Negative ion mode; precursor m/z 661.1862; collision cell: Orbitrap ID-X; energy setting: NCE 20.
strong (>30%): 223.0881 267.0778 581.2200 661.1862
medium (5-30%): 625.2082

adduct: [M+Cl]-
formula: C31H32F2N4O8
smiles: CC(=O)NCC1CN(c2ccc(OCC3(O)CCN(c4cc5c(cc4F)c(=O)c(C(=O)O)cn5C4CC4)CC3)c(F)c2)C(=O)O1
